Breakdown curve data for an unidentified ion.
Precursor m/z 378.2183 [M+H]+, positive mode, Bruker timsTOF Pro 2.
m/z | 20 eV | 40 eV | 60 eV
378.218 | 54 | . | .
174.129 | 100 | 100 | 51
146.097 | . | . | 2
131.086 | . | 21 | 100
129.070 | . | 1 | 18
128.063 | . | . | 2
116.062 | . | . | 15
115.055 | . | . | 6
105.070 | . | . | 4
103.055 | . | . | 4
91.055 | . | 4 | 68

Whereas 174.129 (C12H16N+) is the most intense fragment under gentle conditions, 131.086 (C10H11+) prevails under harsh ones.
FRAGMENTS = 174.129 C12H16N+; 131.086 C10H11+; 129.070 C10H9+; 116.062 C9H8+; 91.055 C7H7+
FORMULA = C23H27N3O2
SMILES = CC(C(=O)Nc1ccccc1N1CCCC1=O)N1CCC(c2ccccc2)C1
